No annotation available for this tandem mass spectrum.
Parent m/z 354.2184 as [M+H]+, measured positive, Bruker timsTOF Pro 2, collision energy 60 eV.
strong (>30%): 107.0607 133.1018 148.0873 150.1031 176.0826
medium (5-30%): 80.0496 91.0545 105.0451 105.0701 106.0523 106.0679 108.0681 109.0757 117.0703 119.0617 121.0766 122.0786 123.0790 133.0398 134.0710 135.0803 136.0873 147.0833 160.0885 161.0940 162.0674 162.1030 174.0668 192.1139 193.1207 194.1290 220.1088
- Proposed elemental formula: C21H27N3O2
- Proposed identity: N-[2-methyl-6-(morpholin-4-yl)pyridin-3-yl]-2-(2,4,6-trimethylphenyl)acetamide
- Proposed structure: Cc1cc(C)c(CC(=O)Nc2ccc(N3CCOCC3)nc2C)c(C)c1
